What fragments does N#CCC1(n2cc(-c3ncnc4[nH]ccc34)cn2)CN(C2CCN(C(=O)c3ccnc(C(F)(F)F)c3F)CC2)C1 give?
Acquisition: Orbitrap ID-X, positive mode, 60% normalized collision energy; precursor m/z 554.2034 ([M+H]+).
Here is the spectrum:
94.065  0.03
95.060  0.03
135.091  0.07
159.066  0.08
186.077  0.71
192.007  1.00
210.078  0.05
221.033  0.05
251.104  0.35
275.081  0.13
